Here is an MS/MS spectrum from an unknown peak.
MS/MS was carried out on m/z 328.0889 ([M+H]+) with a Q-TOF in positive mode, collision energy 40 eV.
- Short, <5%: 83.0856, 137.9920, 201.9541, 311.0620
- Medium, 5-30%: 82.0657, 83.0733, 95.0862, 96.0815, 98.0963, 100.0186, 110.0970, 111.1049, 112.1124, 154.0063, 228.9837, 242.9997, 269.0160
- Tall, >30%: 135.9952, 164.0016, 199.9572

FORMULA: C14H18ClN3O2S
SMILES: CC1CCCN(S(=O)(=O)c2ccc(C#N)c(Cl)c2)C1CN
